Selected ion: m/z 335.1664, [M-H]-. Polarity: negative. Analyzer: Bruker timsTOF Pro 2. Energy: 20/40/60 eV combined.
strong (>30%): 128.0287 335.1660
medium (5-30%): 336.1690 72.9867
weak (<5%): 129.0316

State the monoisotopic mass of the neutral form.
336.1732
Top-ranked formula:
C15H24N6OS
Precursor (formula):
C15H23N6OS-
Top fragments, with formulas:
128.0287 C4H6N3S-
Mass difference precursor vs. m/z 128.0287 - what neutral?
C11H17N3O
What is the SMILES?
CCc1nnc(NC(=O)NC(C)c2cn(C(C)(C)C)nc2C)s1
